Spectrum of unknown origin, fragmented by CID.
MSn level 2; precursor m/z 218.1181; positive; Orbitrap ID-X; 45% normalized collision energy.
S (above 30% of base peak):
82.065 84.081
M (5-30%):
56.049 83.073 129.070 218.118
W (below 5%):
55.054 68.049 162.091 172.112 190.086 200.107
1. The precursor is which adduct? [M+H]+
2. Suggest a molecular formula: C13H15NO2
3. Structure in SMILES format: O=C1C=C2C=CC3CC2(O1)C1CCCCN31
4. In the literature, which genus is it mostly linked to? Flueggea
